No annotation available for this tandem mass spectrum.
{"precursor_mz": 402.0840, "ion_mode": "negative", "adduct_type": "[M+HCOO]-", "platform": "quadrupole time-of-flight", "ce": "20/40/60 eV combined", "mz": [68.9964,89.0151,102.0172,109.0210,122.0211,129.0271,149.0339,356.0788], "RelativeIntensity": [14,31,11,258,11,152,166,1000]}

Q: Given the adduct [M+HCOO]-, what is the neutral mass? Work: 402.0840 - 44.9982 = 357.0858 Da.
Mass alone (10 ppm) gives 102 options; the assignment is C16H15ClF3N3O, error +0.6 ppm, RDBE 9.
Assign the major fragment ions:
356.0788 C16H14ClF3N3O-, loss of formic acid from the adduct (CH2O2)
149.0339 C5H4F3N2-, loss of C12H12ClNO3
129.0271 C5H3F2N2-, loss of C12H13ClFNO3
109.0210 C5H2FN2-, loss of C12H14ClF2NO3
Annotation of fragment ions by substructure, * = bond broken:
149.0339 *c1cnn(CC(F)(F)F)c1
With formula C16H15ClF3N3O, the structure that explains the spectrum is O=C(NCC1(c2cccc(Cl)c2)CC1)c1cnn(CC(F)(F)F)c1.
